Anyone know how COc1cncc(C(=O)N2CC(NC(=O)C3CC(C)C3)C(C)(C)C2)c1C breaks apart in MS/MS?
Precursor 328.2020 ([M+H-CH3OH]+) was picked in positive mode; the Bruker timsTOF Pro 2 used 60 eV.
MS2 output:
70.0654,37 [C4H8N+] 77.0386,17 [C6H5+] 79.0414,100 [C5H5N+] 80.0494,49 [C5H6N+] 93.0572,9 [C6H7N+] 97.0765,54 106.0531,57 [C6H6N2+] 106.0657,10 [C7H8N+] 107.0492,48 [C7H7O+] 107.0607,60 [C6H7N2+] 108.0680,54 [C6H8N2+] 108.0805,10 [C7H10N+] 120.0809,19 [C8H10N+] 134.0475,60 [C7H6N2O+] 135.0917,19 [C8H11N2+] 163.0865,22 [C9H11N2O+]
